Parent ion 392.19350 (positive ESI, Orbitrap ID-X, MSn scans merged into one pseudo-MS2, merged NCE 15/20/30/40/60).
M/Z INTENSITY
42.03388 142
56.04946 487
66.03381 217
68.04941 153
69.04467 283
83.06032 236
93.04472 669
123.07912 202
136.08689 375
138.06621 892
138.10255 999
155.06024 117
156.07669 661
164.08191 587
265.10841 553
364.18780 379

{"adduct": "[M+H]+", "formula": "C19H21N9O", "smiles": "CC1=C(C(=O)Nc2cccc(-c3n[nH]c(C4CC4)n3)c2)C(C)n2nnnc2N1C"}
